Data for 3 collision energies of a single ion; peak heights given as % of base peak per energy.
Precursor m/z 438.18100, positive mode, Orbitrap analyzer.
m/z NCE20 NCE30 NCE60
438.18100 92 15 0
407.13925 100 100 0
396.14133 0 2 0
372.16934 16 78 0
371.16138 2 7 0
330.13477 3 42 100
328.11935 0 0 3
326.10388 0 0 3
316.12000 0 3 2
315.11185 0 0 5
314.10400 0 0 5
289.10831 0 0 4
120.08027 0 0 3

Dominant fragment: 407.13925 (C21H20ClN6O+) at low energy, 330.13477 (C19H16N5O+) at high energy.
adduct	[M+H]+
formula	C22H24ClN7O
smiles	CNC(=O)c1ccccc1Nc1nc(Nc2ccc(N3CCNCC3)cc2)ncc1Cl
